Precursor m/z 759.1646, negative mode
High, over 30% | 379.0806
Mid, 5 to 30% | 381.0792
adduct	[2M-H]-
formula	C17H20N2O4S2
precursor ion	C34H39N4O8S4-
instrument	Bruker timsTOF Pro 2
collision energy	20 eV
ccs	251.2
